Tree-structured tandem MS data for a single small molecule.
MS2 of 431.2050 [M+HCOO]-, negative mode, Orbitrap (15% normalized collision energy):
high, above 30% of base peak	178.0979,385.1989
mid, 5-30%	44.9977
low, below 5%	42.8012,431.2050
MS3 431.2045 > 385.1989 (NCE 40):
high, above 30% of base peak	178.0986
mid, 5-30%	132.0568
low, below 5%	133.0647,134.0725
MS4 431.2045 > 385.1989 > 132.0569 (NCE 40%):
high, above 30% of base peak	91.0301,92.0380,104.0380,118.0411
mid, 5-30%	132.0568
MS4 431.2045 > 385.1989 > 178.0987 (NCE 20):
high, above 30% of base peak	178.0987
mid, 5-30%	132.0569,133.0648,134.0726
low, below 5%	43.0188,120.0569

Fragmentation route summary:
C20H27N6O5- -(CH2O2)-> C19H25N6O3- -(C12H19N3O3)-> C7H6N3-
C20H27N6O5- -(CH2O2)-> C19H25N6O3- -(C10H13N3O2)-> C9H12N3O-
- Deduce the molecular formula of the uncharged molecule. C19H26N6O3
- Give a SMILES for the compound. Cn1cc(C2OCCCC2NC(=O)Nc2ccc(N3CCOCC3)nc2)cn1
